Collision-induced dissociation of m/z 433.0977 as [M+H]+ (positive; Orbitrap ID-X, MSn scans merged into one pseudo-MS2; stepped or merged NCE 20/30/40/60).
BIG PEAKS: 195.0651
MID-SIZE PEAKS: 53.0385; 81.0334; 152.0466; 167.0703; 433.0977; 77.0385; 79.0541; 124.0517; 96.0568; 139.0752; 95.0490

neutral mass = 432.0911
diagnostic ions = 77.0385 = phenyl
formula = C21H21ClN2O4S
groups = amide, methoxy, benzene ring, thiazole, aryl chloride
smiles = COc1cc(C(=O)NCCc2csc(-c3ccc(Cl)cc3)n2)cc(OC)c1OC
